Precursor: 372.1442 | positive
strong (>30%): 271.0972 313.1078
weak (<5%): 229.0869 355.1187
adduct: [M+NH4]+
neutral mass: 354.1103
candidate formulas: C20H18O6 (+0.1 ppm), C9H22F3N4O3PS (+0.4 ppm), C10H16F2N6O6 (+1.2 ppm), C17H10N10 (+3.9 ppm), C13H16ClFN8O (-4.5 ppm); 50 CHNOPSFCl formulas within 5 ppm
formula: C20H18O6
precursor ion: C20H22NO6+
class: Stilbenes
smiles: O(C(C)=O)c1cc(C=Cc2ccc(OC(C)=O)cc2)cc(OC(C)=O)c1
name: triacetylresveratrol
instrument: Orbitrap ID-X
collision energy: NCE 20%
